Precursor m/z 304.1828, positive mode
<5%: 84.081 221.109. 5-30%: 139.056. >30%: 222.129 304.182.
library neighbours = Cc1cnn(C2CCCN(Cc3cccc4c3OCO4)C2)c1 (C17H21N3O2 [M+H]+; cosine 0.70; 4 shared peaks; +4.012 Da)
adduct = [M+H]+
candidate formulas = C15H27FNO2P (-2.7 ppm), C17H22FN3O (+2.7 ppm), C16H27ClFNO (-3.3 ppm); 16 CHNOPSFCl formulas within 10 ppm
formula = C17H22FN3O
fragments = 222.129 C13H17FNO+; 139.056 C8H8FO+
diagnostic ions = 84.081 = tetrahydropyridinium (piperidine type)
groups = methoxy; tertiary amine; benzene ring; piperidine; pyrazole; aryl fluoride
name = 1-[(2-fluoro-3-methoxyphenyl)methyl]-3-(4-methyl-1H-pyrazol-1-yl)piperidine
smiles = COc1cccc(CN2CCCC(n3cc(C)cn3)C2)c1F
instrument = Bruker timsTOF Pro 2
collision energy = 20 eV
ccs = 170.4
